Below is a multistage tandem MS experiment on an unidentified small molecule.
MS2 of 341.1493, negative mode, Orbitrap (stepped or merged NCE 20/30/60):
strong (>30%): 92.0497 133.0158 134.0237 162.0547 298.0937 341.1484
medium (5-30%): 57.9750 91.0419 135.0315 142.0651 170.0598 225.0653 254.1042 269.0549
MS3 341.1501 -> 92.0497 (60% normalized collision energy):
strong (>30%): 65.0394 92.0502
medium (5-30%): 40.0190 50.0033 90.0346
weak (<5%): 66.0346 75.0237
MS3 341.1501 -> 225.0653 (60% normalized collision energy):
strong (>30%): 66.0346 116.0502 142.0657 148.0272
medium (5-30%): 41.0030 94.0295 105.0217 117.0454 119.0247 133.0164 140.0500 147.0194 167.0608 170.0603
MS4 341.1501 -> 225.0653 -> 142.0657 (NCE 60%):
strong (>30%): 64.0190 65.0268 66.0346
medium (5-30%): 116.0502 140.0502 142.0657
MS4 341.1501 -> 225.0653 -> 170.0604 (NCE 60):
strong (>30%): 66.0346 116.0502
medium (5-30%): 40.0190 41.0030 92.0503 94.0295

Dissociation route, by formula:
C19H21N2O4- -(C13H15NO4)-> C6H6N-
C19H21N2O4- -(C6H12O2)-> C13H9N2O2- -(C3HNO2)-> C10H8N-
C19H21N2O4- -(C6H12O2)-> C13H9N2O2- -(C2HNO)-> C11H8NO-
Question: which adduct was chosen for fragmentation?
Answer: [M-H]-
Question: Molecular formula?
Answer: C19H22N2O4
Question: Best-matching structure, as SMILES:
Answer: c1(OCC)cc(C=NNc2ccccc2C(=O)O)ccc1OC(C)C
